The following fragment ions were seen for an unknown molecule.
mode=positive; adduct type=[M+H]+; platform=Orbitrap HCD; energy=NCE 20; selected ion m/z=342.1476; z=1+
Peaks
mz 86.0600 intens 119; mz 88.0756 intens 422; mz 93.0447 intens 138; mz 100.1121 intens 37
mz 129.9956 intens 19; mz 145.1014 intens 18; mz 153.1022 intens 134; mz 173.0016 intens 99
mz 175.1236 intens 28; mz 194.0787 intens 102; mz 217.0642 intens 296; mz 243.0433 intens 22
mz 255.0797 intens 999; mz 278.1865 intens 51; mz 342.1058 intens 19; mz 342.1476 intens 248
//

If [M+H]+ is correct, the neutral compound is 342.1476 - 1.0073 = 341.1403 Da.
26 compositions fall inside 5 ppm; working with C15H23N3O4S (-1.8 ppm; RDBE 6).
Which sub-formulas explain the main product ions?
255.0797 C11H15N2O3S+, loss of morpholine (C4H9NO)
217.0642 C8H13N2O3S+, loss of C7H11NO
173.0016 C5H5N2O3S+, loss of C10H19NO
100.1121 C6H14N+, loss of C9H10N2O4S
93.0447 C5H5N2+, loss of C10H19NO4S
88.0756 C4H10NO+, loss of C11H14N2O3S
86.0600 C4H8NO+, loss of C11H16N2O3S
Substructures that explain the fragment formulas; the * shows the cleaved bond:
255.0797 *S(=O)(=O)c1c[nH]c(C(=O)NC2CCCCC2)c1
217.0642 *c1cc(S(=O)(=O)N2CCOCC2)c[nH]1
173.0016 *NC(=O)c1cc(S(*)(=O)=O)c[nH]1
100.1121 *NC1CCCCC1
All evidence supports C15H23N3O4S with the connectivity O=C(NC1CCCCC1)c1cc(S(=O)(=O)N2CCOCC2)c[nH]1.
